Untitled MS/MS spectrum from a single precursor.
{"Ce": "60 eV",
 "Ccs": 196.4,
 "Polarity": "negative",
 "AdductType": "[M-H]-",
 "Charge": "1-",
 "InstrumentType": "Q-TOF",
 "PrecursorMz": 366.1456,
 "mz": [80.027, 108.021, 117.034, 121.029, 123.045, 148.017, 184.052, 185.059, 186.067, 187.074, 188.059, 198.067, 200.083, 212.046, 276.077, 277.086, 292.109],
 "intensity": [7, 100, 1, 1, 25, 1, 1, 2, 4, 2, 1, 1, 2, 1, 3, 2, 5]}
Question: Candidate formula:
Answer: C20H21N3O4
Question: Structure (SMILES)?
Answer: c1c(OC)cccc1-c1cc(NC(=O)COc2cccc(OC)c2)n(C)n1
